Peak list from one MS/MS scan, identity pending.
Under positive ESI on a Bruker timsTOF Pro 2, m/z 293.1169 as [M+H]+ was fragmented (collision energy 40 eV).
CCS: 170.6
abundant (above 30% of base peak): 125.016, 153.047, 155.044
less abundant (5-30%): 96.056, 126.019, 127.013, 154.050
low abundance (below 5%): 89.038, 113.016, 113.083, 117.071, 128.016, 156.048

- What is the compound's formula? C14H17ClN4O
- Structure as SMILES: CC(NC(=O)C(C)(C)c1ccc(Cl)cc1)c1nc[nH]n1
